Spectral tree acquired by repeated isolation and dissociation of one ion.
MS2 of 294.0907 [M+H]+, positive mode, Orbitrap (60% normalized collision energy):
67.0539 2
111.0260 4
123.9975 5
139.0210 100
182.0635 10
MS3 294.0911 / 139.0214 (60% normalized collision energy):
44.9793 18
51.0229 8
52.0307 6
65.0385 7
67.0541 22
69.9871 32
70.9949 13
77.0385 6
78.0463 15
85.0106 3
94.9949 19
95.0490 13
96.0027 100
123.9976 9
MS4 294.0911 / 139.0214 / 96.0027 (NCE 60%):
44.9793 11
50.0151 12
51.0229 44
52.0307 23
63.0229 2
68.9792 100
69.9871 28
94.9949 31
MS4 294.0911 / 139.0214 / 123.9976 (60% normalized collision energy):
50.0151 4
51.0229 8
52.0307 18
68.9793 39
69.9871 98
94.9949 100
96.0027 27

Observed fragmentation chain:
C13H16N3O3S+, minus C6H9N3O2 gives C7H7OS+, minus C2H3O gives C5H4S+
C13H16N3O3S+, minus C6H9N3O2 gives C7H7OS+, minus CH3 gives C6H4OS+
1. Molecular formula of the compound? C13H15N3O3S
2. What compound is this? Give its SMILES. CCc1ccc(C(=O)NCCn2cnc(C(=O)O)c2)s1
